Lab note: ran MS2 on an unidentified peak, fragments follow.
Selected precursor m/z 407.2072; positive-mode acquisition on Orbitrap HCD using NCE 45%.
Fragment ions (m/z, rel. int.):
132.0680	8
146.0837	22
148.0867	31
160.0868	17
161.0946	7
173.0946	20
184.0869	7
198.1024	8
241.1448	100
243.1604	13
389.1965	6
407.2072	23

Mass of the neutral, [M+H]+ basis: 407.2072 - 1.0073 = 406.1999 Da
The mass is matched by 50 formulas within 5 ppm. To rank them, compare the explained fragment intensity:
C18H27ClN8O +0.7 ppm, 100%
C17H27N8O2P +1.1 ppm, 100%
C23H26N4O3 -1.4 ppm, 100%
C16H26N10OS -3.1 ppm, 100%
Fragment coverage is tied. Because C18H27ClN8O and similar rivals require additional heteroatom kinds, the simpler C23H26N4O3 is chosen (-1.4 ppm; RDBE 13).
What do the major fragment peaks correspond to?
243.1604 C14H19N4+, loss of C9H8O3
241.1448 C14H17N4+, loss of C9H10O3
198.1024 C12H12N3+, loss of C11H15NO3
184.0869 C11H10N3+, loss of C12H17NO3
173.0946 C10H11N3+, loss of C13H16NO3
161.0946 C9H11N3+, loss of C14H16NO3
160.0868 C9H10N3+, loss of C14H17NO3
148.0867 C8H10N3+, loss of C15H17NO3
132.0680 C8H8N2+, loss of C15H19N2O3
Portions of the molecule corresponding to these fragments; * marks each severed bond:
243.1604 *N1CC2CN(c3nc4ccccc4n3C)CC2C1
241.1448 *N1CC2CN(c3nc4ccccc4n3C)CC2C1
198.1024 *C1CN(c2nc3ccccc3n2C)CC1*
173.0946 *CN(C*)c1nc2ccccc2n1C
This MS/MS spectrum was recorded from COc1ccccc1OCC(=O)N1CC2CN(c3nc4ccccc4n3C)CC2C1, which has the formula C23H26N4O3.
